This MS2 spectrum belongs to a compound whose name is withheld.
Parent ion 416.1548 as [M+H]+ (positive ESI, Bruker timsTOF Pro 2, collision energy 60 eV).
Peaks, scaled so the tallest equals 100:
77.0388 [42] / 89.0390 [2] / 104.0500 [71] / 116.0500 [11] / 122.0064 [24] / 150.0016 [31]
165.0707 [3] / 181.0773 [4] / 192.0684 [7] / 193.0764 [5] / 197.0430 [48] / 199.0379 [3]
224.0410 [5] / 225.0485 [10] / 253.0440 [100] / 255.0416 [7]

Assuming [M+H]+, subtracting the adduct gives 416.1548 - 1.0073 = 415.1475 Da for the neutral.
Formula: C23H21N5OS, +2.0 ppm, RDBE 16 (one of 146 candidates at 10 ppm).
MS2 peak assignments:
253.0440 C14H9N2OS+, loss of C9H13N3
225.0485 C13H9N2S+, loss of C10H13N3O
116.0500 C8H6N+, loss of C15H16N4OS
104.0500 C7H6N+, loss of C16H16N4OS
77.0388 C6H5+, loss of C17H17N5OS; phenyl
Cleaved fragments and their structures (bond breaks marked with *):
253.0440 *C(=O)c1cn(-c2ccccc2)nc1-c1cccs1
225.0485 *c1cn(-c2ccccc2)nc1-c1cccs1
77.0388 *c1ccccc1
Best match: O=C(c1cn(-c2ccccc2)nc1-c1cccs1)N1CCN(c2ccccn2)CC1 [C23H21N5OS]
